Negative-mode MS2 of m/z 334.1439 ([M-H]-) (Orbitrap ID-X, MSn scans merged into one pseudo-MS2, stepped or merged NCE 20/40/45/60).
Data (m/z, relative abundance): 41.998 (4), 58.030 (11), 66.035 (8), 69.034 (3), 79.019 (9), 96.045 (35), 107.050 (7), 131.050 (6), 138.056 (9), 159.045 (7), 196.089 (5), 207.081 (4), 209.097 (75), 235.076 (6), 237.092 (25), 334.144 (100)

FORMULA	C21H21NO3
SMILES	Cc1ccc(O)c(C(CC(=O)NCc2ccco2)c2ccccc2)c1
NAME	N-(furan-2-ylmethyl)-3-(2-hydroxy-5-methylphenyl)-3-phenylpropanamide
